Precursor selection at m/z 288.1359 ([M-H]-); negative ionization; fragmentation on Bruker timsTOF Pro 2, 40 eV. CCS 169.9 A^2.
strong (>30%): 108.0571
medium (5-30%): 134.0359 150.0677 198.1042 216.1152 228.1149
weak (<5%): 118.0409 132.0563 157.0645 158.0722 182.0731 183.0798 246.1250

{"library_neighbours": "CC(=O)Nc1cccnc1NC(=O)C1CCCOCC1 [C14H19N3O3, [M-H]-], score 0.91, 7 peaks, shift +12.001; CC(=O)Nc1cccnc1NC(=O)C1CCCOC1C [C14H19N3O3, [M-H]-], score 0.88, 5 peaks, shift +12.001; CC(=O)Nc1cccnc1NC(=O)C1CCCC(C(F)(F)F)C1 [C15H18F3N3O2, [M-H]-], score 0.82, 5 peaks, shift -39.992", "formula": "C15H19N3O3", "precursor_ion": "C15H18N3O3-", "smiles": "CC(=O)Nc1cccnc1NC(=O)C1CCOC1C1CC1"}
